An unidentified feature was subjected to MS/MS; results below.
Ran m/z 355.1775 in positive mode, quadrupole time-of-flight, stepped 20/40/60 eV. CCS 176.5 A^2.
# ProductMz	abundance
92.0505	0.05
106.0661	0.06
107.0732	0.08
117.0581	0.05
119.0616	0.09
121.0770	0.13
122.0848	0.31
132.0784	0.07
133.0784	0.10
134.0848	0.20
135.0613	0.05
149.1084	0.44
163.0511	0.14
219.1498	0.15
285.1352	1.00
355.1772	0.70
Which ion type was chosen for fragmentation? [M+H]+. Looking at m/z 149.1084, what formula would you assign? C9H13N2+. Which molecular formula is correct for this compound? C19H22N4O3. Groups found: amide; aniline nitrogen; benzene ring; pyridine. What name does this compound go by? 2-methyl-N-{4-methyl-3-[(2-{2-oxo-2H,3H-[1,3]oxazolo[4,5-b]pyridin-3-yl}ethyl)amino]phenyl}propanamide. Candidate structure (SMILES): Cc1ccc(NC(=O)C(C)C)cc1NCCn1c(=O)oc2cccnc21.
